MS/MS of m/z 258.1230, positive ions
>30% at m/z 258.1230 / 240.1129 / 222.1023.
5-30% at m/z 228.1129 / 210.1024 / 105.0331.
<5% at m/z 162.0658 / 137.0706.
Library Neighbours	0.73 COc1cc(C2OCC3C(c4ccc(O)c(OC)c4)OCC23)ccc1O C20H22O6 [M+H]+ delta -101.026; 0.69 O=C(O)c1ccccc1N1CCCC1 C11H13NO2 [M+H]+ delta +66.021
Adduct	[M+H]+
Formula	C14H15N3O2
Fragments	240.1129 C14H14N3O+; 228.1129 C13H14N3O+; 222.1023 C14H12N3+; 210.1024 C13H12N3+; 137.0706 C7H9N2O+; 105.0331 C7H5O+
Diagnostic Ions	105.0331 = benzoyl
Smiles	O=C(Nc1cc(C2CCCO2)n[nH]1)c1ccccc1
Name	N-[3-(oxolan-2-yl)-1H-pyrazol-5-yl]benzamide
Instrument	Orbitrap ID-X
Collision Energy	30% (normalized)
